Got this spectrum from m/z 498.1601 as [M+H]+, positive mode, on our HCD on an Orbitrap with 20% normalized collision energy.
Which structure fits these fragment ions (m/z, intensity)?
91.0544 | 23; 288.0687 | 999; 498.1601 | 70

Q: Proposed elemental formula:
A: C26H28ClN3O3S
Q: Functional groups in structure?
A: amide; aniline nitrogen; sulfonamide; benzene ring; piperazine; aryl chloride
Q: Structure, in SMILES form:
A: c1cc(Cl)cc(N2CCN(C(=O)c3ccc(N(Cc4ccccc4)S(C)(=O)=O)cc3)CC2)c1C
